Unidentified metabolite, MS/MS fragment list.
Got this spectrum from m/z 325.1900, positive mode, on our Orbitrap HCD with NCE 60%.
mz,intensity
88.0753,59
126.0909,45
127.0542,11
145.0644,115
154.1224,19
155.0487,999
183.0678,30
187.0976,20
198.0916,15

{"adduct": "[M+H]+", "precursor_ion": "C20H25N2O2+", "fragments": "155.0487 C11H7O+, 126.0909 C7H12NO+, 88.0753 C4H10NO+", "formula": "C20H24N2O2", "rdbe": "10", "groups": "amide, tertiary amine, benzene ring, morpholine", "smiles": "c1ccc2cccc(C(=O)NCC3(N4CCOCC4)CCC3)c2c1"}
